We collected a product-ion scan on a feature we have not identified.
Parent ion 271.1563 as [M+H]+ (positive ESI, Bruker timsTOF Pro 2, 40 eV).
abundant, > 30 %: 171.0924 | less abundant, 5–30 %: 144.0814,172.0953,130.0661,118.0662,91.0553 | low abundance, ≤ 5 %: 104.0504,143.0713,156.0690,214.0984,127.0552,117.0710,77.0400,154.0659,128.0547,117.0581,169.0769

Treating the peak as [M+H]+ leaves a neutral of 271.1563 - 1.0073 = 270.1490 Da.
Of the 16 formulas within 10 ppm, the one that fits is C15H18N4O (+3.6 ppm, RDBE 9).
Fragment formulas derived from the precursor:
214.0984 C12H12N3O+, loss of C3H7N
171.0924 C11H11N2+, loss of C4H8N2O
156.0690 C10H8N2+, loss of C5H11N2O
Putative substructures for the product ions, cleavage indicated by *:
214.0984 *C(=O)NCCc1ccn(-c2ccccc2)n1
171.0924 *CCc1ccn(-c2ccccc2)n1
156.0690 *Cc1ccn(-c2ccccc2)n1
Note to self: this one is C=CCNC(=O)NCCc1ccn(-c2ccccc2)n1, C15H18N4O.
